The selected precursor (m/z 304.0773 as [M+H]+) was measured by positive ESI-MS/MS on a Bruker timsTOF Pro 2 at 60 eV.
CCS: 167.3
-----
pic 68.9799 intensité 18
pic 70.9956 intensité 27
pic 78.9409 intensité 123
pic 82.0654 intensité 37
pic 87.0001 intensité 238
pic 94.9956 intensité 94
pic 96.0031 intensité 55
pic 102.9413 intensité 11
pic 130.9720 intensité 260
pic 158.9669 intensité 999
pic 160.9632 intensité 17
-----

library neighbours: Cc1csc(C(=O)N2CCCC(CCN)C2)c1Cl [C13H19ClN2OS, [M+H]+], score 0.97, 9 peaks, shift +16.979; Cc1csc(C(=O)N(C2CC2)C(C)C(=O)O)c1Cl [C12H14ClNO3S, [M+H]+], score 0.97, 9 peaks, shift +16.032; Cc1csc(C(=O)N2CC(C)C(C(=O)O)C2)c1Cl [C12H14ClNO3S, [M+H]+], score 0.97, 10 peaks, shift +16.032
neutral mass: 303.0696
formula: C13H18ClNO3S
smiles: CCOC1CC(O)(CNC(=O)c2scc(C)c2Cl)C1
name: 3-chloro-N-[(3-ethoxy-1-hydroxycyclobutyl)methyl]-4-methylthiophene-2-carboxamide
